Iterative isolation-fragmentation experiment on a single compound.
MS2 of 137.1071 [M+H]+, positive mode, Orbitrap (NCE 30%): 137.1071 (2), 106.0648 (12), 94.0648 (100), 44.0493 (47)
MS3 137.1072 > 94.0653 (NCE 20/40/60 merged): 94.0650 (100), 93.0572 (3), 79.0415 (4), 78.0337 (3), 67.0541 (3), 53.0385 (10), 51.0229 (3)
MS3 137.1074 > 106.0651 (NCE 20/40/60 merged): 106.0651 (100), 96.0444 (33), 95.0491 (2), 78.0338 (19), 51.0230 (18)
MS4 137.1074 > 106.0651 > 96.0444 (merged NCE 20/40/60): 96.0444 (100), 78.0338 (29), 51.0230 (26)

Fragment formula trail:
C8H13N2+ -(C2H5N)-> C6H8N+
C8H13N2+ -(CH5N)-> C7H8N+
1. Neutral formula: C8H12N2
2. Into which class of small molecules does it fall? Organic nitrogen compounds > Organonitrogen compounds > Amines
3. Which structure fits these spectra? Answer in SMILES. CNCCc1ccccn1
4. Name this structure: betahistine
